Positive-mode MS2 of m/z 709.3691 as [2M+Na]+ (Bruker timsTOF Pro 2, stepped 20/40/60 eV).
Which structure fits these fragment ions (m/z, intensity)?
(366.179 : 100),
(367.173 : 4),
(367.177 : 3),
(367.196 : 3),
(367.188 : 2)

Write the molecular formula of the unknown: C19H25N3O3
